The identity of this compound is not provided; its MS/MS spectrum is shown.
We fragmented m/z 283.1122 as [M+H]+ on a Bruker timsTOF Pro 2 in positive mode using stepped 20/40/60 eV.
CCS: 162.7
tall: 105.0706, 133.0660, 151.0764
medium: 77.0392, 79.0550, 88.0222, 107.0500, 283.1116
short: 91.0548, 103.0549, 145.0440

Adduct [M+H]+ -> M = 283.1122 - 1.0073 = 282.1049 Da
Accurate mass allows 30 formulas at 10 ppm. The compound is C13H18N2O3S (+3.9 ppm, 6 rings plus double bonds).
Major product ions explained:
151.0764 C9H11O2+, loss of C4H8N2OS
133.0660 C9H9O+, loss of C4H10N2O2S
107.0500 C7H7O+, loss of C6H12N2O2S
105.0706 C8H9+, loss of C5H10N2O3S
77.0392 C6H5+, loss of C7H14N2O3S; phenyl
Structural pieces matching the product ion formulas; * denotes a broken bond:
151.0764 *Cc1ccccc1OCCO
133.0660 *CCOc1ccccc1C*
77.0392 *c1ccccc1*
Correct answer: O=C(NCc1ccccc1OCCO)C1CSCN1 with formula C13H18N2O3S
